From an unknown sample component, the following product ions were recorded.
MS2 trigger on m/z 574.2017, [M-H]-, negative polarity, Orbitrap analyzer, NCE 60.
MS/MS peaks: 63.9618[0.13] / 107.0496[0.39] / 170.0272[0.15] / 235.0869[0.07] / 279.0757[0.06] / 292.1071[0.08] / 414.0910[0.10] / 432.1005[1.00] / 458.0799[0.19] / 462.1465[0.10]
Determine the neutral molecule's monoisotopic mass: 575.2090. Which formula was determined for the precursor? C31H32N3O6S-. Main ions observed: 235.0869 C15H11N2O-; 107.0496 C7H7O-; 63.9618 O2S-. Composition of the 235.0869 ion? C15H11N2O-. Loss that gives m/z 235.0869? C16H21NO5S. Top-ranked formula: C31H33N3O6S. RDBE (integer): 17. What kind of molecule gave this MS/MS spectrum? Benzenoids > Benzene and substituted derivatives > Benzenesulfonamides. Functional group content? amide; methoxy; sulfonamide; carbamate; benzene ring; indole. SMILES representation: COc1cc(C(=O)NS(=O)(=O)c2ccccc2C)ccc1Cc1cn(C)c2ccc(NC(=O)OC3CCCC3)cc12. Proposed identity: zafirlukast.
